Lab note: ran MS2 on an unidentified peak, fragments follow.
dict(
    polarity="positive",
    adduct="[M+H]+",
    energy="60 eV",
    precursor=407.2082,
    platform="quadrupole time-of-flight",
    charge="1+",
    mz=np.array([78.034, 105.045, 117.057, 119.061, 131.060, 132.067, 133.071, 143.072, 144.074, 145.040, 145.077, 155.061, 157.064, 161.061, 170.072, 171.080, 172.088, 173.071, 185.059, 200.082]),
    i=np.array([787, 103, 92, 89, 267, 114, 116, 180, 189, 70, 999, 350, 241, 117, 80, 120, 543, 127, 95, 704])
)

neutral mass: 406.2005
precursor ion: C23H27N4O3+
fragments: 200.082 C11H10N3O+; 172.088 C10H10N3+; 78.034 C5H4N+
formula: C23H26N4O3
rdbe: 13
groups: amide, methoxy, benzene ring, pyridine, pyrazole
smiles: CCc1c(C(=O)N2CC(Cc3cc(OC)cc(OC)c3)C2)cnn1-c1ccccn1
